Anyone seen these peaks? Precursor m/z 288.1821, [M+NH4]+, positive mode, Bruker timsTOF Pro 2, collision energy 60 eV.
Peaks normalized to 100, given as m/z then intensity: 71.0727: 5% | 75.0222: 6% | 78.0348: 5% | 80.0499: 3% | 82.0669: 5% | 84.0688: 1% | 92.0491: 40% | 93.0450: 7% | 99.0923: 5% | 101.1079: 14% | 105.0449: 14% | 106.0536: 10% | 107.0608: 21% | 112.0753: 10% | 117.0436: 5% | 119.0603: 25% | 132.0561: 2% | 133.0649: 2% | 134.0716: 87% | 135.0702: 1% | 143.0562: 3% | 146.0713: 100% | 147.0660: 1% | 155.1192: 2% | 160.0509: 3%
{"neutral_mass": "270.1481", "precursor_ion": "C15H22N5O+", "fragments": "146.0713 C8H8N3+; 134.0716 C7H8N3+; 119.0603 C7H7N2+; 107.0608 C6H7N2+; 106.0536 C6H6N2+; 105.0449 C6H5N2+; 93.0450 C5H5N2+; 92.0491 C6H6N+", "formula": "C15H18N4O", "smiles": "Cc1cncnc1N1CCNC(c2ccc(O)cc2)C1"}
